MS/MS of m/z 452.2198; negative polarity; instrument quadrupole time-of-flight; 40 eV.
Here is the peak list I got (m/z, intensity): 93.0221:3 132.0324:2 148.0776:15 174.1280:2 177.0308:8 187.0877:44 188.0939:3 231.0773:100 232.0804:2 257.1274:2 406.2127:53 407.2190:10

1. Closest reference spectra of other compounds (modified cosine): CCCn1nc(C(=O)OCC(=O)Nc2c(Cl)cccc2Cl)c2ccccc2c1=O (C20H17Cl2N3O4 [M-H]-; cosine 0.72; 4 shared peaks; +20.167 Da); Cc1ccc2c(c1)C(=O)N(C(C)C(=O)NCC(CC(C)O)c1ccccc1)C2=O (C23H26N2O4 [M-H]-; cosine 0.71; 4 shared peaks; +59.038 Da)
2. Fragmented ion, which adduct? [M+HCOO]-
3. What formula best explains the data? C24H29N3O3
4. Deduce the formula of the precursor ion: C25H30N3O5-
5. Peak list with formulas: 406.2127 C24H28N3O3-; 231.0773 C12H11N2O3-; 187.0877 C11H11N2O-
6. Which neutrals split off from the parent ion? CH2O2 (formic acid from the adduct) to 406.2127
7. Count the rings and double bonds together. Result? 12
8. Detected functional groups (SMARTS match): amide, benzene ring, pyridine, piperidine
9. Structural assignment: c1cnc(OC2CCC2)cc1C(=O)NCC(=O)N1CCC(Cc2ccccc2)CC1
10. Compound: N-[2-(4-benzylpiperidin-1-yl)-2-oxoethyl]-2-cyclobutoxypyridine-4-carboxamide
